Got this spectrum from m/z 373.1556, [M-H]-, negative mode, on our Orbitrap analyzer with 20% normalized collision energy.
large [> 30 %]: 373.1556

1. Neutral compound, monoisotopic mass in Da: 374.1630
2. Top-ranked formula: C23H22N2O3
3. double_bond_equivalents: 14
